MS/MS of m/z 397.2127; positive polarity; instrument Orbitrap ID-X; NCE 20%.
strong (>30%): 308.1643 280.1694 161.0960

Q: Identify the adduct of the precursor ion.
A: [M+H]+
Q: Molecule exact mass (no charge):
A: 396.2049
Q: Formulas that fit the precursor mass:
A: C23H34ClFS (+0.1 ppm), C16H28N8O2S (-0.4 ppm), C23H28N2O4 (+1.3 ppm), C19H35F2O2PS (-2.3 ppm), C19H32F3O3P (+3.3 ppm); 35 CHNOPSFCl formulas within 5 ppm
Q: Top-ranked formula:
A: C23H28N2O4
Q: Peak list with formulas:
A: 308.1643 C20H22NO2+; 280.1694 C19H22NO+; 161.0960 C11H13O+
Q: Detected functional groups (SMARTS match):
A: ester, amide, methoxy, benzene ring
Q: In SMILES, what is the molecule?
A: COC(=O)CNC(=O)C(Cc1ccccc1)NC(=O)c1ccc(C(C)(C)C)cc1
Q: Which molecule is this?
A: methyl N-((4-tert-butylphenyl)carbonyl)phenylalanylglycinate
